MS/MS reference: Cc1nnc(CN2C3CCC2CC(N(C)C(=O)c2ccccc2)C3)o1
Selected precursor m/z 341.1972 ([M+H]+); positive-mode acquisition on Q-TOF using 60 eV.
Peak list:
ProductMz	intensity
122.0966	25
105.0336	766
82.0651	999
80.0494	51
77.0385	426
67.0417	113
